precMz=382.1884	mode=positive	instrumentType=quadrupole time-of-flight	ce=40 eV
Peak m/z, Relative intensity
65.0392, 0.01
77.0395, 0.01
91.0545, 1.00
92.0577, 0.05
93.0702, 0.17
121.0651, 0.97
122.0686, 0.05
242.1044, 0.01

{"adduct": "[M+H]+", "neutral_mass": "381.1801", "formula": "C20H23N5O3", "fragments": "121.0651 C8H9O+, 93.0702 C7H9+, 91.0545 C7H7+", "smiles": "COc1ccccc1CN(CC1CCCO1)C(=O)c1ccnc2c1nnn2C"}
